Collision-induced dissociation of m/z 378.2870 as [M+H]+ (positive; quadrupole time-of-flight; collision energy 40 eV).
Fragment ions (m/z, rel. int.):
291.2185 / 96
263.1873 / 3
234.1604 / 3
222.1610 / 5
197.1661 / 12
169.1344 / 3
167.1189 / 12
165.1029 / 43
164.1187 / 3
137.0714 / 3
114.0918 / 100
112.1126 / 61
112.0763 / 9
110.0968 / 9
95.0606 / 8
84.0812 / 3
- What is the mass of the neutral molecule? 377.2791
- Molecular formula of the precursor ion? C20H36N5O2+
- Which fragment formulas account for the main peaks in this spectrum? 291.2185 C16H27N4O+, 197.1661 C11H21N2O+, 167.1189 C9H15N2O+, 165.1029 C9H13N2O+, 114.0918 C6H12NO+, 112.1126 C7H14N+, 112.0763 C6H10NO+, 110.0968 C7H12N+
- What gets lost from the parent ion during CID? C4H9NO (morpholine) to 291.2185
- Which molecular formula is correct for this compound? C20H35N5O2
- RDBE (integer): 6
- Groups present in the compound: secondary amine; tertiary amine; piperidine; morpholine; pyrazole
- Deduced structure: Cn1cc(C2OCCCC2NC2CCN(CCN3CCOCC3)CC2)cn1
- Which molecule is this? N-[(2R,3S)-2-(1-methyl-1H-pyrazol-4-yl)oxan-3-yl]-1-[2-(morpholin-4-yl)ethyl]piperidin-4-amine
